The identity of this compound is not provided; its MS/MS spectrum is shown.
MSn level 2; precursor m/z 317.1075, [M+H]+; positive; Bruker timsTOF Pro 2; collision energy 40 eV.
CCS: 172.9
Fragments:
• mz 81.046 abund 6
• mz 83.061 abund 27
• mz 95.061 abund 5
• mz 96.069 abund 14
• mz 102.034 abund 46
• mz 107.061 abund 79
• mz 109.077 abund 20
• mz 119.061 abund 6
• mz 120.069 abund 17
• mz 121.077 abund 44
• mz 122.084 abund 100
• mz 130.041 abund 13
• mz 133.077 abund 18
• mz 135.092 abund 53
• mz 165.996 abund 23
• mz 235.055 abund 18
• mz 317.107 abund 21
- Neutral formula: C15H16N4O2S
- Proposed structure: Cn1ccnc1C1CCCN1S(=O)(=O)c1cccc(C#N)c1
- Name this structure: 3-{[2-(1-methyl-1H-imidazol-2-yl)pyrrolidin-1-yl]sulfonyl}benzonitrile
